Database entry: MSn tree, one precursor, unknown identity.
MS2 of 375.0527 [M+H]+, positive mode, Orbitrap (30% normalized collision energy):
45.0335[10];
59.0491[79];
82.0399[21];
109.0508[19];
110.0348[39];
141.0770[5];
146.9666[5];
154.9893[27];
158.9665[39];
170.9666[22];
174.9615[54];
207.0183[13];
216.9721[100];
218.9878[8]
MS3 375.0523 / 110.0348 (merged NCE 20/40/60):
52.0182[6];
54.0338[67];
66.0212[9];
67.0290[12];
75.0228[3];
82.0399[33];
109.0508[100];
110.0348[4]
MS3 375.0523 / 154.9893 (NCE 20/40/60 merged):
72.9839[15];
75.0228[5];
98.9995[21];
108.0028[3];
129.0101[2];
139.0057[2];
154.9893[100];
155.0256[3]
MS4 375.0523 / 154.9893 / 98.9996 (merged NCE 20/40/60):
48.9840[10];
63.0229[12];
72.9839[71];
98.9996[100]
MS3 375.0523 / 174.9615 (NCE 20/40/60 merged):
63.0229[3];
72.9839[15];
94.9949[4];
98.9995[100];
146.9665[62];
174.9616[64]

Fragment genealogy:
C13H16ClN4O5S+, minus C9H12ClNO4S gives C4H4N3O+
C13H16ClN4O5S+, minus C7H12N4O3 gives C6H4ClO2S+
1. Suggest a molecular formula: C13H15ClN4O5S
2. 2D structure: O(C)CCOc1ccc(Cl)cc1S(=O)(=O)NC(=O)c1cnnn1C
